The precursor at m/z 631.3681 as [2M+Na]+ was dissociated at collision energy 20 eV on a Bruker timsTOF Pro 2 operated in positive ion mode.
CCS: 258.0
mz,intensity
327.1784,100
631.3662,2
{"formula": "C16H24N4O2", "fragments": "327.1784 C16H24N4NaO2+", "rdbe": "7"}
